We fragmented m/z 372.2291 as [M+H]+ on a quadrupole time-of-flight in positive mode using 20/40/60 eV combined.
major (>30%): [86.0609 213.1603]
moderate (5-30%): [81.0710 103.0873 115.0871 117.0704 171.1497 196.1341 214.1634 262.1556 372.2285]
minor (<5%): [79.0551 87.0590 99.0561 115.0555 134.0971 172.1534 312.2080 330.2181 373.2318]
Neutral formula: C21H29N3O3
Translate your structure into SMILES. CC(=O)N1CCN(C(=O)NC2Cc3ccccc3C2)CCC12CCOCC2
